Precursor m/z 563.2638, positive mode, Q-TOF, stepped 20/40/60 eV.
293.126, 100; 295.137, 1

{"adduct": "[2M+Na]+", "formula": "C16H18N2O2", "fragments": "293.126 C16H18N2NaO2+"}
